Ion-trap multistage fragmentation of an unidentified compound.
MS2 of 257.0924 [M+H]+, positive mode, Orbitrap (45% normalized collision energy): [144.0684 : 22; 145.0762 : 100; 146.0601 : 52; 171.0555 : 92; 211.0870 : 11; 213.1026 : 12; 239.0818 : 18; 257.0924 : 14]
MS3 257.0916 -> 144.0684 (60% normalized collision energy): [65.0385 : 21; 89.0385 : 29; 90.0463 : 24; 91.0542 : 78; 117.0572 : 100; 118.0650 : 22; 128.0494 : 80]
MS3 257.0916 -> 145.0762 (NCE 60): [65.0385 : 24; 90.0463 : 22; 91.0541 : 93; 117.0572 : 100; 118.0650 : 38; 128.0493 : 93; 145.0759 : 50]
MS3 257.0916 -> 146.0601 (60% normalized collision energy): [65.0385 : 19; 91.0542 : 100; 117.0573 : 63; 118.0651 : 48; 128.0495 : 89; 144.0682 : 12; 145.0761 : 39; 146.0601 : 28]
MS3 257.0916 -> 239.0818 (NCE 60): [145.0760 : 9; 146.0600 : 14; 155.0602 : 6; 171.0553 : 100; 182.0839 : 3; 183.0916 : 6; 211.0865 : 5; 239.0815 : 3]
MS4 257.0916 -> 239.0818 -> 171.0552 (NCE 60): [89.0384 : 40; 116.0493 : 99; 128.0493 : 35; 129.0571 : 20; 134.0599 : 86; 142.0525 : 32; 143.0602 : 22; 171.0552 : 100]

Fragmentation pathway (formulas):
C14H13N2O3+ -(C5H5O3)-> C9H8N2+
C14H13N2O3+ -(C5H4O3)-> C9H9N2+
C14H13N2O3+ -(H2O)-> C14H11N2O2+ -(C4H4O)-> C10H7N2O+
Formula:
C14H12N2O3
Give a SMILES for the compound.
c1cc(NC(=O)C2CC2C(=O)O)cc2cccnc12
